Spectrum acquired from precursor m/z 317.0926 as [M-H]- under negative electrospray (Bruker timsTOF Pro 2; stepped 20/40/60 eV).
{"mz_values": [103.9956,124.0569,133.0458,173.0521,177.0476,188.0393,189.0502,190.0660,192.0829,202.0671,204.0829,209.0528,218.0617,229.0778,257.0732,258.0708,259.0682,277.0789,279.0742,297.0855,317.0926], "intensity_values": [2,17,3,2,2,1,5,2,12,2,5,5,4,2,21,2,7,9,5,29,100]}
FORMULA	C14H14F4N2O2
SMILES	Cc1c(F)cc(C(=O)NCC(F)(F)F)cc1NC(=O)C1CC1
